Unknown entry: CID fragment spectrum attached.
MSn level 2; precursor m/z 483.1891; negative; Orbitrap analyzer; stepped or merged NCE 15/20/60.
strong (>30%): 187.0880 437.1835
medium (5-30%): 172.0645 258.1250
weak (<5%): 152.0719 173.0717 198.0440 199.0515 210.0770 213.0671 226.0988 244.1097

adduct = [M+HCOO]-
neutral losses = CH2O2 (formic acid from the adduct) to 437.1835
formula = C23H26N4O5
groups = amide; methoxy; benzene ring
smiles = CCNC(=O)CCc1nc2ccccc2n(CC(=O)Nc2cc(OC)cc(OC)c2)c1=O
name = 3-(4-{[(3,5-DIMETHOXYPHENYL)CARBAMOYL]METHYL}-3-OXO-3,4-DIHYDROQUINOXALIN-2-YL)-N-ETHYLPROPANAMIDE
